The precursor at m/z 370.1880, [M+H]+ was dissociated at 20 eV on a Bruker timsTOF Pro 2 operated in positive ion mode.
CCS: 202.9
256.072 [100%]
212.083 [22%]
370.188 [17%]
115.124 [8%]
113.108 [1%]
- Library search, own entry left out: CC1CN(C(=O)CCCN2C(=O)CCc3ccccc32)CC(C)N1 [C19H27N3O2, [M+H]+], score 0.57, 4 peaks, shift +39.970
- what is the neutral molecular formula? C19H23N5O3
- Top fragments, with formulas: 256.072 C13H10N3O3+, 212.083 C12H10N3O+, 115.124 C6H15N2+
- Assign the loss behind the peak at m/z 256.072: C6H14N2
- Notes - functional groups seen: carboxylic acid, amide, tertiary amine, benzene ring, piperazine
- Structure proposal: CCN1CCN(Cc2ccc(NC(=O)c3cnc(C(=O)O)cn3)cc2)CC1
